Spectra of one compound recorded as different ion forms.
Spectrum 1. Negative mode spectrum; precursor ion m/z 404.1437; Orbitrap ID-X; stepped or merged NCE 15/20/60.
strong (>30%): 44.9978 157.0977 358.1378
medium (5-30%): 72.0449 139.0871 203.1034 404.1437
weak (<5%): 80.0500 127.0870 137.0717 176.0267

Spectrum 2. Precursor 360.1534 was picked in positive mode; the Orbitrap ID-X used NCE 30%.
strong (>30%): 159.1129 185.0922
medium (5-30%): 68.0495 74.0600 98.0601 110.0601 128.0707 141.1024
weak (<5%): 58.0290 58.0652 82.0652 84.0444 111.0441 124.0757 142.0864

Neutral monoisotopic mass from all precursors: 359.1455 from 404.1437 as [M+HCOO]-, 359.1461 from 360.1534 as [M+H]+.
Formula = C16H20F3N3O3
Fragments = from the [M+H]+ precursor, 185.0922 C8H13N2O3+, 159.1129 C7H15N2O2+, 141.1024 C7H13N2O+, 128.0707 C6H10NO2+, 68.0495 C4H6N+
Smiles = CNC(=O)CC1CN(C(=O)NCc2cccc(C(F)(F)F)c2)CC1O
